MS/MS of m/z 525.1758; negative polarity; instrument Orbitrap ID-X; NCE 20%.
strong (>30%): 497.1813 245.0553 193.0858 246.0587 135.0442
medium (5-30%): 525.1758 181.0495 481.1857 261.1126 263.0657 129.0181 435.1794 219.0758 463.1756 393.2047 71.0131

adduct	[M-H]-
neutral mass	526.1839
formula	C28H30O10
fragments	497.1813 C27H29O9-, 481.1857 C27H29O8-, 463.1756 C27H27O7-, 435.1794 C26H27O6-, 393.2047 C25H29O4-, 261.1126 C15H17O4-, 135.0442 C8H7O2-, 71.0131 C3H3O2-
neutral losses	CO (carbon monoxide) to 497.1813, CO2 (carbon dioxide) to 481.1857
np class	Terpenoids / Steroids / Ergostane steroids
smiles	C12(C)C(=O)C=CCC13OC3CC1C2CCC2(O)C(=O)OC3(C)C4CC5(C)C(COC16OC23C5C6=O)C(=O)O4
name	Physalin F
main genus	Physalis
